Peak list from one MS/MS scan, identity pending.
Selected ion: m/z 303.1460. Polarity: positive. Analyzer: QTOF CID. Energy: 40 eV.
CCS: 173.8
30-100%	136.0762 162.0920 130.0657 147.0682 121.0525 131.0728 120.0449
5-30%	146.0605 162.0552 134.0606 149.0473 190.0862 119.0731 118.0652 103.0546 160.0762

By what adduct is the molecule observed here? [M+H]+
Neutral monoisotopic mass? 302.1379
Give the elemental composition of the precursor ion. C15H19N4O3+
Interpreted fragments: 162.0920 C10H12NO+; 136.0762 C8H10NO+; 130.0657 C9H8N+
What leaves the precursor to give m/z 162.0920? C5H7N3O2
Elemental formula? C15H18N4O3
Double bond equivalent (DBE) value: 9
Substructures: lactam, alcohol, methoxy, benzene ring
Structure, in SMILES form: COc1ccccc1N1CCC(n2cc(CCO)nn2)C1=O
Which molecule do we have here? 3-[4-(2-hydroxyethyl)-1H-1,2,3-triazol-1-yl]-1-(2-methoxyphenyl)pyrrolidin-2-one
